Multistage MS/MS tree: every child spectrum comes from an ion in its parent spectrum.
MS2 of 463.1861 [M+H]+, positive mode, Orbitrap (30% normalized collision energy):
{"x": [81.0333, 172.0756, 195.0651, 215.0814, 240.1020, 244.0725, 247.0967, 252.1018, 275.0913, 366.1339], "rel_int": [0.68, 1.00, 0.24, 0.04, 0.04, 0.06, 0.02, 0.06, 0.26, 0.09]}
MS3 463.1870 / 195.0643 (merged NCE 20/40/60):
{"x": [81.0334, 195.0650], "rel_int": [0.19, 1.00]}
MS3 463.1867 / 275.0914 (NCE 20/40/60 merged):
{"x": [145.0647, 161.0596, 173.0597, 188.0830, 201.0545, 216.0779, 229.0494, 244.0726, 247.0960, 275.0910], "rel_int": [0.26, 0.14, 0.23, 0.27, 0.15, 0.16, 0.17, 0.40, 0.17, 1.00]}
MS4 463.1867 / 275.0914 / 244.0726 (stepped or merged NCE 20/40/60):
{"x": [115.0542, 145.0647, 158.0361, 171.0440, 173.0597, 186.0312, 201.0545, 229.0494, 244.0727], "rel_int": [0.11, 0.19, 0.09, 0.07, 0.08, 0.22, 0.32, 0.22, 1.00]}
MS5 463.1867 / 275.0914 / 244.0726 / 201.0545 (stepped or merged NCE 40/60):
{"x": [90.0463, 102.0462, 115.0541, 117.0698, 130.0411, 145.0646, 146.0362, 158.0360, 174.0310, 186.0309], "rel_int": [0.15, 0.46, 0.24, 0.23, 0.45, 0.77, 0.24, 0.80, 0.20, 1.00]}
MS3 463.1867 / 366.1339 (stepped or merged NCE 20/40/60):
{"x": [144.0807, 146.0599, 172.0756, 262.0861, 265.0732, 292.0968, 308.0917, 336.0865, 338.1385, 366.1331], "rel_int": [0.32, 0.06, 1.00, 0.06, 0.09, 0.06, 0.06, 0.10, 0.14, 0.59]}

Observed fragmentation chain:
C26H27N2O6+, minus C16H16N2O2 gives C10H11O4+
C26H27N2O6+, minus C11H12N2O gives C15H15O5+, minus CH3O gives C14H12O4+, minus C2H3O gives C12H9O3+
C26H27N2O6+, minus C5H7NO gives C21H20NO5+
Molecular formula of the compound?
C26H26N2O6
Annotation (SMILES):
COc1cc(C(=O)N(Cc2ccco2)Cc2cc3ccc(C)cc3[nH]c2=O)cc(OC)c1OC
